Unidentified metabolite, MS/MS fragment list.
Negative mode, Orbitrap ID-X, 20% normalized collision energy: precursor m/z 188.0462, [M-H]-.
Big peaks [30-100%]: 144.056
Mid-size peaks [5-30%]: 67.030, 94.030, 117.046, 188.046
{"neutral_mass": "189.0538", "precursor_ion": "C9H6N3O2-", "fragments": "144.056 C8H6N3-, 94.030 C5H4NO-, 67.030 C3H3N2-", "neutral_losses": "CO2 (carbon dioxide) to 144.056", "formula": "C9H7N3O2", "rdbe": "8", "groups": "carboxylic acid, pyridine, pyrazole", "smiles": "OC(=O)c1ccc(-n2cccn2)nc1"}
